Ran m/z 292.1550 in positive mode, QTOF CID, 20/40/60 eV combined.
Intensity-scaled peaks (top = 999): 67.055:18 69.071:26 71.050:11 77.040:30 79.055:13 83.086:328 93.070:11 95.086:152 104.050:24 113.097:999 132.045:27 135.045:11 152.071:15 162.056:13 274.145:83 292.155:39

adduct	[M+H]+
formula	C16H21NO4
name	rac-2-methyl-5-[(2R,3R)-3-(propan-2-yl)oxolane-2-amido]benzoic acid
smiles	Cc1ccc(NC(=O)C2OCCC2C(C)C)cc1C(=O)O
